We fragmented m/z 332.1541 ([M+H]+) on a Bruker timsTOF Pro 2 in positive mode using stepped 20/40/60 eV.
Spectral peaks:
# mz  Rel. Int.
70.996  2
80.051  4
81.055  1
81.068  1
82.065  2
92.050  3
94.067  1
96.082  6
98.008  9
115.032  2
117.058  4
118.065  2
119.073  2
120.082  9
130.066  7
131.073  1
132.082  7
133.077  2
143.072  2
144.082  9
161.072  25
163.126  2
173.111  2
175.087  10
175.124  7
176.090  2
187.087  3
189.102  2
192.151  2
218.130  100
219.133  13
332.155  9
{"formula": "C16H21N5OS", "smiles": "CN1CCC(CNC(=O)NCc2cscn2)C1c1cccnc1"}
